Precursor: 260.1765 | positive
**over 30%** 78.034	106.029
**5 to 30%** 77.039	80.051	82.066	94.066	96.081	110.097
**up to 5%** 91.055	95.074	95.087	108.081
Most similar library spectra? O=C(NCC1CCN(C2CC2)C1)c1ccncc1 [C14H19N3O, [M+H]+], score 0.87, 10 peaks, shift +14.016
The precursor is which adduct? [M+H]+
What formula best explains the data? C15H21N3O
Peak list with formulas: 106.029 C6H4NO+; 96.081 C6H10N+; 82.066 C5H8N+; 80.051 C5H6N+; 78.034 C5H4N+
Equivalents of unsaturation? 7
Which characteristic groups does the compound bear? amide; tertiary amine; pyridine; piperidine
Any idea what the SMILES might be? CN1CCC2C(CCCN2C(=O)c2ccncc2)C1
Instrument: Bruker timsTOF Pro 2
CE: 60 eV
CCS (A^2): 159.1
